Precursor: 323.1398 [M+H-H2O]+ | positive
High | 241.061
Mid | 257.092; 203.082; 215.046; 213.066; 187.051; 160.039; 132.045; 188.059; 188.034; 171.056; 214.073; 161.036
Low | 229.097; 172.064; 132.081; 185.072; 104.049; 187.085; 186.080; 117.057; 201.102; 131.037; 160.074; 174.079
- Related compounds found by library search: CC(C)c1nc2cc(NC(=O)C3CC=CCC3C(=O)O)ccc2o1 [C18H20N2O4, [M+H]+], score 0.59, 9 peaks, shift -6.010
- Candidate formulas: C19H20N2O4 (+2.3 ppm), C16H27ClF2OS (-2.4 ppm), C15H22FN4O2P (-9.9 ppm); 62 CHNOPSFCl formulas within 10 ppm
- What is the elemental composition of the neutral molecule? C19H20N2O4
- Which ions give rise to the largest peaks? 257.092 C14H13N2O3+, 241.061 C13H9N2O3+, 215.046 C11H7N2O3+, 213.066 C12H9N2O2+, 203.082 C11H11N2O2+, 187.051 C10H7N2O2+, 160.039 C9H6NO2+, 132.045 C8H6NO+
- Structure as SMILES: N(C(=O)C1C2C=CC(C2)C1C(=O)O)c1ccc2oc(C(C)C)nc2c1
- Which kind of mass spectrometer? Bruker timsTOF Pro 2
- Collision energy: 60 eV
- Collision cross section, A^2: 181.8
